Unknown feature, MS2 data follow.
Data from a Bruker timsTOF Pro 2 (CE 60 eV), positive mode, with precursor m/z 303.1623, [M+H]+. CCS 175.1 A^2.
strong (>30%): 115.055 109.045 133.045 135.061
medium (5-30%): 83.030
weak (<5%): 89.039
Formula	C16H19FN4O
Smiles	OC1(Cn2ccnn2)CCN(CC=Cc2ccc(F)cc2)C1
